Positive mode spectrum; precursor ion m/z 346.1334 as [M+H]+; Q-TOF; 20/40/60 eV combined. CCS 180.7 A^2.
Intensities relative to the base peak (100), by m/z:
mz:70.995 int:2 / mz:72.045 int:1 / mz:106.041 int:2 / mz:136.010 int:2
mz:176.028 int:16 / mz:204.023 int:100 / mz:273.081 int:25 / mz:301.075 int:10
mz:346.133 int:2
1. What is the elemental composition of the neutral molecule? C16H19N5O2S
2. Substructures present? amide; pyrrolidine; thiazole; pyrimidine
3. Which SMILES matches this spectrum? Cc1nc(-c2ncccn2)sc1C(=O)N1CCCC1C(=O)N(C)C
